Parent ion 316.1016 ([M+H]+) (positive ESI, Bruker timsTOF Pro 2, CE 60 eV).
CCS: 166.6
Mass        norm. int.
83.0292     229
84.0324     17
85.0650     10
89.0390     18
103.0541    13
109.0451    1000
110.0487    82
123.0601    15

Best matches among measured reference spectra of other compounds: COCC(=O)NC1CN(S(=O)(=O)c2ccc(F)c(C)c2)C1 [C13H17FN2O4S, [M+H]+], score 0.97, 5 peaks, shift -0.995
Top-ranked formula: C14H18FNO4S
Which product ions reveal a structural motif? 109.0451 = fluorobenzyl
What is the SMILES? O=C(CS(=O)(=O)Cc1cccc(F)c1)NCC1CCCO1
